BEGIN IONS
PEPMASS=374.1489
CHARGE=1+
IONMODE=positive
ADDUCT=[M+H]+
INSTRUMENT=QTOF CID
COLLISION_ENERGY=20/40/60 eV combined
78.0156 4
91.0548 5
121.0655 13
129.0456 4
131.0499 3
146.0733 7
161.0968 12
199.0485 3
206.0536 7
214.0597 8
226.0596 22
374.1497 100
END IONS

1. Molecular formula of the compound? C20H18F3N3O
2. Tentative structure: COc1ccc(CC2CN(c3nc(C(F)(F)F)nc4ccccc34)C2)cc1
